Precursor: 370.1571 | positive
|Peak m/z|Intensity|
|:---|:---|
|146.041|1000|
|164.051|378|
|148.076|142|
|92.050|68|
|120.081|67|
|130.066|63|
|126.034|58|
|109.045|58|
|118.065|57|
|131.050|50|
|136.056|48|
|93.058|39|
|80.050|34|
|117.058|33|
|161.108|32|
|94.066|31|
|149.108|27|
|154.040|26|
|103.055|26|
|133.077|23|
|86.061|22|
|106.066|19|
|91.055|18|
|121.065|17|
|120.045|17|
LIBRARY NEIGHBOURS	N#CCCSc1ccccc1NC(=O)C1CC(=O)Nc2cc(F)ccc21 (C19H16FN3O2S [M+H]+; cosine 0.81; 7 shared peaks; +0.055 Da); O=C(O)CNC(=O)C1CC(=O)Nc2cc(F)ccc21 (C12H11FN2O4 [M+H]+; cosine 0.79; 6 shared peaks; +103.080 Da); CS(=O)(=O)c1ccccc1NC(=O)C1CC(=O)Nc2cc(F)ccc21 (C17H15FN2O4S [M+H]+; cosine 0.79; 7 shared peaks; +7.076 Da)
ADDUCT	[M+H]+
FORMULA	C20H20FN3O3
PRECURSOR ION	C20H21FN3O3+
SMILES	CN(C(=O)C1CC(=O)Nc2cc(F)ccc21)C1CCOC1c1cccnc1
INSTRUMENT	Bruker timsTOF Pro 2
COLLISION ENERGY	60 eV
CCS	181.1
